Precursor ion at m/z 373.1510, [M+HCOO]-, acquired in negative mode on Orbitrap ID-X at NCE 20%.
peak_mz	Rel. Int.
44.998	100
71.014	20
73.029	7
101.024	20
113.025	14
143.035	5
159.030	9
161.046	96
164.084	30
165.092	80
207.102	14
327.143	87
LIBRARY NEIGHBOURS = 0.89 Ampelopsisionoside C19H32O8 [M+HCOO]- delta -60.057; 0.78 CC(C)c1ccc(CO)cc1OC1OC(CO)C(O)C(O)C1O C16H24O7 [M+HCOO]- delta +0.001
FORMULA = C16H24O7
PRECURSOR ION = C17H25O9-
FRAGMENTS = 165.092 C10H13O2-, 161.046 C6H9O5-, 44.998 CHO2-
DIAGNOSTIC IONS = 113.025 = hexuronic-acid or hexose ring fragment
RDBE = 5
CLASS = Organooxygen compounds / Carbohydrates and carbohydrate conjugates
NP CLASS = Terpenoids > Monoterpenoids > Menthane monoterpenoids
SMILES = Cc1cc(O)c(C(C)C)cc1OC1OC(CO)C(O)C(O)C1O
NAME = Zataroside B
MAIN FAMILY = Lamiaceae
